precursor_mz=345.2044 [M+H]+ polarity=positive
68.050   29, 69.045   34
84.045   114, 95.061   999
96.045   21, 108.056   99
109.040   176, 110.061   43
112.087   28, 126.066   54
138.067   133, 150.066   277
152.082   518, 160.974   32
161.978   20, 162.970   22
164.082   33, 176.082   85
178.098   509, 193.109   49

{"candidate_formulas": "C22H29FS (-0.8 ppm), C15H29N4O3P (-1.8 ppm), C9H26ClFN10O (+2.2 ppm), C17H24N6O2 (+3.0 ppm), C10H29N6O5P (+9.9 ppm); 37 CHNOPSFCl formulas within 10 ppm", "formula": "C17H24N6O2", "smiles": "CCOc1cc(C)nc(N2CCN(C(=O)C(C)n3cccn3)CC2)n1", "instrument": "Bruker timsTOF Pro 2", "collision_energy": "60 eV", "ccs": "174.5"}
